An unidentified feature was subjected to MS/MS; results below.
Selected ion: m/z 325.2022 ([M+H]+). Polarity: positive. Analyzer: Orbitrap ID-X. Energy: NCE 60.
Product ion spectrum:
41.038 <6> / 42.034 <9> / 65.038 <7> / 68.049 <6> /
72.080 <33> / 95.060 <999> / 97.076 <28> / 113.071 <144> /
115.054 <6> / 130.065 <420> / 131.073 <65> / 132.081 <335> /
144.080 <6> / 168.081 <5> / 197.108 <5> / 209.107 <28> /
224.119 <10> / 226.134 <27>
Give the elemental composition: C19H24N4O. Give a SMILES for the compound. Cc1cc(CN2Cc3ccccc3CC2C(=O)N2CCCC2)n[nH]1.
